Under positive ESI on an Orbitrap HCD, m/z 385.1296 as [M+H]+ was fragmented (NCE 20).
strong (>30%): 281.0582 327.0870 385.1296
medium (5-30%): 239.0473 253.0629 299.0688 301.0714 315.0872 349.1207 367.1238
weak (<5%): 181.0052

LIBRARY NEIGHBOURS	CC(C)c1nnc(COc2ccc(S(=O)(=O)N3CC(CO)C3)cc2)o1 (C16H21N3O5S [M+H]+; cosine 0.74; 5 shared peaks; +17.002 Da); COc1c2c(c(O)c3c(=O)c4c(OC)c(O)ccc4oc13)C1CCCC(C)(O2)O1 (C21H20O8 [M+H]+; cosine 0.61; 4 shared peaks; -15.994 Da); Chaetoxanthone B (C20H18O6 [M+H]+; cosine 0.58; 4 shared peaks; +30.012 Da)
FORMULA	C21H20O7
PRECURSOR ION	C21H21O7+
FRAGMENTS	327.0870 C18H15O6+; 315.0872 C17H15O6+; 301.0714 C16H13O6+
SMILES	COc1c2c(c(O)c3c(=O)c4c(OC)cccc4oc13)C1CCCC(C)(O2)O1
